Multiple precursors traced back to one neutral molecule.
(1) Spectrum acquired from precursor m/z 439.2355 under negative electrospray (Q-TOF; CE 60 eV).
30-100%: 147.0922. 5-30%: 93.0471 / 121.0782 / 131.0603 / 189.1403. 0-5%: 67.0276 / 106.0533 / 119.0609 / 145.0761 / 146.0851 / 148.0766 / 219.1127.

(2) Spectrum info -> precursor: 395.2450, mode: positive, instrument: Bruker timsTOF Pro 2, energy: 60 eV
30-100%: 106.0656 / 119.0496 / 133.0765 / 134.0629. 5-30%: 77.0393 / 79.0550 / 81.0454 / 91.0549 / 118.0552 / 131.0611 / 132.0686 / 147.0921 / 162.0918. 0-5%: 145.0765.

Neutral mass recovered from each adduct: 394.2373 from 439.2355 as [M+HCOO]-; 394.2377 from 395.2450 as [M+H]+.
Formula	C23H30N4O2
Fragments	from the [M+H]+ precursor, 147.0921 C9H11N2+, 133.0765 C8H9N2+, 119.0496 C8H7O+, 106.0656 C7H8N+, 91.0549 C7H7+
Name	N-{[3-(dimethylcarbamoyl)phenyl]methyl}-1-[1-(propan-2-yl)-1H-pyrazol-5-yl]bicyclo[2.1.1]hexane-5-carboxamide
Smiles	CC(C)n1nccc1C12CCC(C1)C2C(=O)NCc1cccc(C(=O)N(C)C)c1
